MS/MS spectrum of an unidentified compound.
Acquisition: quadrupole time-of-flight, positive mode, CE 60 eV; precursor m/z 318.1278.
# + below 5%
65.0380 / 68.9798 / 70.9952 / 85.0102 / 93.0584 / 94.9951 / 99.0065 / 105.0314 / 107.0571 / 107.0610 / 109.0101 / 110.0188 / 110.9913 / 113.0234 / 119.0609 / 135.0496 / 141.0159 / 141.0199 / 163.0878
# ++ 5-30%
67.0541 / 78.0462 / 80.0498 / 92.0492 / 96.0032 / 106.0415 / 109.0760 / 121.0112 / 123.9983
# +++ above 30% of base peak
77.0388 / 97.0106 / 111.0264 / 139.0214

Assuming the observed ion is [M+H]+, M is 318.1278 - 1.0073 = 317.1205 Da.
Taking C16H19N3O2S from the 50 candidates at 10 ppm (+2.3 ppm error, RDBE 9).
Fragment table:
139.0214 C7H7OS+, loss of C9H13N3O
121.0112 C7H5S+, loss of C9H15N3O2
111.0264 C6H7S+, loss of C10H13N3O2
97.0106 C5H5S+, loss of C11H15N3O2
77.0388 C6H5+, loss of C10H15N3O2S
Which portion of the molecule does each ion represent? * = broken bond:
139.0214 *C(=O)c1sccc1CC
111.0264 *c1sccc1CC
97.0106 *Cc1ccsc1*
The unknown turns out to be 3-[(3-ethylthiophen-2-yl)formamido]-N-[(pyridin-3-yl)methyl]propanamide; its formula is C16H19N3O2S and its SMILES is CCc1ccsc1C(=O)NCCC(=O)NCc1cccnc1.
